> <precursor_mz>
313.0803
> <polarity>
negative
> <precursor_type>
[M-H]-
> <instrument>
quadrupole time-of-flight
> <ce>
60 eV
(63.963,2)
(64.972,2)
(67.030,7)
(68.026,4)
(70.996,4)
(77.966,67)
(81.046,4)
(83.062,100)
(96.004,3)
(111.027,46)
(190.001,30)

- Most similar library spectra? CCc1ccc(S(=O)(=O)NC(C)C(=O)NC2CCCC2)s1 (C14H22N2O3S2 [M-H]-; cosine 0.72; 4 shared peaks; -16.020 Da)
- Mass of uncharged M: 314.0871
- Which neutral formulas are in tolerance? C12H18N4O2S2 (+1.5 ppm), C8H14F3N6O2P (+2.5 ppm), C10H15N6O4P (-5.3 ppm); 63 CHNOPSFCl formulas within 10 ppm
- Write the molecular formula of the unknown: C12H18N4O2S2
- Notes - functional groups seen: sulfonamide, thiophene
- SMILES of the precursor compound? Cc1cc(S(=O)(=O)NCc2ncnn2C(C)C)sc1C
